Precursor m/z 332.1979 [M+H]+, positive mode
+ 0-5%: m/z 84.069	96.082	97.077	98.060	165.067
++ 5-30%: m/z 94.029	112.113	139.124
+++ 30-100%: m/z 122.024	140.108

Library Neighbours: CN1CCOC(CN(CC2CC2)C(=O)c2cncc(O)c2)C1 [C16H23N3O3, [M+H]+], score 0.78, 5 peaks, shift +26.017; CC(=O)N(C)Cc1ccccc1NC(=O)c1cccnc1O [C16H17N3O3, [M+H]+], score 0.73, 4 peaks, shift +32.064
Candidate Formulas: C18H25N3O3 (+3.1 ppm), C12H27F2N3O5 (-3.8 ppm), C16H22FN7 (-4.4 ppm), C13H26ClN7O (+5.7 ppm); 24 CHNOPSFCl formulas within 10 ppm
Formula: C18H25N3O3
Smiles: O=C(NCCN1CCCCCC1=O)c1ccc(OCC2CC2)nc1
Instrument: Bruker timsTOF Pro 2
Collision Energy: 60 eV
Ccs: 189.6
